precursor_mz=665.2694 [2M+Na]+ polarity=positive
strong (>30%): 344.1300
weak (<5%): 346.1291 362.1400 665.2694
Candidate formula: C17H23NO3S
Looking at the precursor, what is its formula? C34H46N2NaO6S2+
Instrument: Bruker timsTOF Pro 2
Collision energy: 20 eV
CCS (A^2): 249.3
